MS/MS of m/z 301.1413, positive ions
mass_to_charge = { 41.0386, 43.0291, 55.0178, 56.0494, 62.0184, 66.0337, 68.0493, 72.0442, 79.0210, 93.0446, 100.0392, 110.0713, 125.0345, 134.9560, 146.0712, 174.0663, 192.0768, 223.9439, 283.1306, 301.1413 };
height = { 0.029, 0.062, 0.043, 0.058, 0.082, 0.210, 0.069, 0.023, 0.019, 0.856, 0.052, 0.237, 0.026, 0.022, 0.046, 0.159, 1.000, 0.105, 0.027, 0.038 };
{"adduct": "[M+H]+", "neutral_mass": "300.1335", "formula": "C14H16N6O2", "rdbe": "10", "groups": "amide", "smiles": "O=C(CCC(=O)NN=Cc1ccc[nH]1)NN=Cc1ccc[nH]1", "name": "N'1,N'4-bis(1H-pyrrol-2-ylmethylene)succinohydrazide", "instrument": "Orbitrap ID-X, MSn scans merged into one pseudo-MS2", "collision_energy": "stepped or merged NCE 15/20/40/60"}
